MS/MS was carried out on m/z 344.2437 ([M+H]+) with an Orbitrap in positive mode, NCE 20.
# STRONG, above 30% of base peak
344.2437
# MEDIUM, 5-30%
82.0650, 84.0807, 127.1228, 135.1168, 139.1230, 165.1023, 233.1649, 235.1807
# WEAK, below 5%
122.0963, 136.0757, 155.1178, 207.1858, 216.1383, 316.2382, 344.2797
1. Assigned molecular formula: C19H29N5O
2. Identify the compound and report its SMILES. Cc1c(C(=O)NC23CC4CC(CC(C4)C2)C3)nnn1C1CCNCC1
